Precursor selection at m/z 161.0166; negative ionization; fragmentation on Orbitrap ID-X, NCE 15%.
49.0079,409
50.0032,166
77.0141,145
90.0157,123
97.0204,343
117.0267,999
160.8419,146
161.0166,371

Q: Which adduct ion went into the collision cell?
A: [M-H]-
Q: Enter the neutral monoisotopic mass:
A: 162.0241
Q: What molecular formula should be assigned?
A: C5H4F2N2O2
Q: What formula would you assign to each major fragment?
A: 117.0267 C4H3F2N2-, 97.0204 C4H2FN2-, 77.0141 C4HN2-, 50.0032 C3N-
